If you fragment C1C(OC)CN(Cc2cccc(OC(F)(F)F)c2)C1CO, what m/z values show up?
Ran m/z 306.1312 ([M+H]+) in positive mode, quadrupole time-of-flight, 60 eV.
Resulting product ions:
# DOMINANT
83.0293,109.0452,175.0375 [C8H6F3O+]
# INTERMEDIATE
68.9949 [CF3+],89.0388 [C7H5+]
# MINOR
78.0464 [C6H6+],106.0418 [C7H6O+],127.0356 [C7H5F2+]
CCS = 163.9
